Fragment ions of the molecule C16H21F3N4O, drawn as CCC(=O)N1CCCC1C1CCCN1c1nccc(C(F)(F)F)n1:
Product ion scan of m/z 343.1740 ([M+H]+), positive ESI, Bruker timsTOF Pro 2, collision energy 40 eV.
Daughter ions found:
79.055[149]
95.087[166]
107.087[99]
112.113[84]
124.113[313]
176.044[999]
216.075[147]
287.149[78]
CCS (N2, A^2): 173.1
